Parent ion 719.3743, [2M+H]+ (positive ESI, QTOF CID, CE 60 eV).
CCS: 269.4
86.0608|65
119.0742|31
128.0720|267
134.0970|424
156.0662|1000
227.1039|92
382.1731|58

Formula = C19H25N3O4
Precursor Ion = C38H51N6O8+
Fragments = 156.0662 C7H10NO3+, 134.0970 C9H12N+, 128.0720 C6H10NO2+
Smiles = CC(=O)N1CC(O)CC1C(=O)NC(C)C(=O)N1c2ccccc2CC1C
